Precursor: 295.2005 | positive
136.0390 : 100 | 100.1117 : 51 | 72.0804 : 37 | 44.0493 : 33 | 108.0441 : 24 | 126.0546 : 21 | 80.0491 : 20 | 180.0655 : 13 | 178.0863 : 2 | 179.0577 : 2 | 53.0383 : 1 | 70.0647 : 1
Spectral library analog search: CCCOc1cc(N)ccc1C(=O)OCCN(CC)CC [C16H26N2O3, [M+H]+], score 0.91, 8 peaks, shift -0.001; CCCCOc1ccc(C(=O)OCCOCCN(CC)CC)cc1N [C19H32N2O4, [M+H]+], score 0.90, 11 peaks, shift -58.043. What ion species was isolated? [M+H]+. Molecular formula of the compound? C16H26N2O3. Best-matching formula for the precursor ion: C16H27N2O3+. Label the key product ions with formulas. 136.0390 C7H6NO2+, 108.0441 C6H6NO+, 100.1117 C6H14N+, 72.0804 C4H10N+, 44.0493 C2H6N+. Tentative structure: CCCOc1ccc(C(=O)OCCN(CC)CC)cc1N. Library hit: proparacaine. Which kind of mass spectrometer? Orbitrap ID-X. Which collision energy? 60% (normalized).
